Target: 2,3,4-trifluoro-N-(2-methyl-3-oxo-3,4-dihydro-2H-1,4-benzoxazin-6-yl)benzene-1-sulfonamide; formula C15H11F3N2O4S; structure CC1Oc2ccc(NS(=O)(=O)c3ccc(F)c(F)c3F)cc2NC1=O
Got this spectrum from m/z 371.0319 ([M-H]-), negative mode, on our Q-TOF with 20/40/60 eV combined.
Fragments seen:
mz,intensity,formula
111.006,5,C6HF2-
131.012,18,C6H2F3-
176.031,3,
183.037,3,
191.025,8,
203.043,3,
204.027,6,
217.035,3,
224.033,3,
243.042,7,
244.058,4,
267.989,7,
274.994,36,
295.000,4,
308.021,4,
315.008,23,C12H6F3N2O3S-
328.028,11,C14H9F3NO3S-
331.020,3,C15H8FN2O4S-
351.026,3,C15H9F2N2O4S-
371.033,100,C15H10F3N2O4S-
Ion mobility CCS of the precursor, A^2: 176.9
